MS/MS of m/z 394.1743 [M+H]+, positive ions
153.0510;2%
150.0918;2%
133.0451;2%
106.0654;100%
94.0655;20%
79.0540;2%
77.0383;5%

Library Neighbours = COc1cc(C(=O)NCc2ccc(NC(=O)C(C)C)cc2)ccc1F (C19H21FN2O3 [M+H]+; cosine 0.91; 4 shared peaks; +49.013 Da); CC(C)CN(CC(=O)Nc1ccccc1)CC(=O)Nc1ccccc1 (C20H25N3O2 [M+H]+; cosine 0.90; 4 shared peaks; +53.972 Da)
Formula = C20H22F3N3O2
Precursor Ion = C20H23F3N3O2+
Fragments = 106.0654 C7H8N+; 94.0655 C6H8N+; 77.0383 C6H5+
Smiles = FC(F)(F)c1ccc(C(C)NC(=O)NCc2ccc(C(=O)NCC)cc2)cc1
Instrument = Bruker timsTOF Pro 2
Collision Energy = 60 eV
Ccs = 194.0
